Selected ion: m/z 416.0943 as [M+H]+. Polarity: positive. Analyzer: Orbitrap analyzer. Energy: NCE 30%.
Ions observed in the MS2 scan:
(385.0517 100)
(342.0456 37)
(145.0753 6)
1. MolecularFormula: C19H18ClN5O2S
2. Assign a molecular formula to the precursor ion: C19H19ClN5O2S+
3. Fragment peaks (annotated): 385.0517 C18H14ClN4O2S+; 342.0456 C17H13ClN3OS+
4. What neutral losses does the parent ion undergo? CH5N (methylamine) to 385.0517
5. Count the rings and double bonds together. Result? 13
6. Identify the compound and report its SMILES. S(CC(=O)NC(=O)NC)c1nnc(Cc2ccccc2)n1-c1ccc(Cl)cc1
7. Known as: N-({[5-benzyl-4-(4-chlorophenyl)-4H-1,2,4-triazol-3-yl]sulfanyl}acetyl)-N'-methylurea
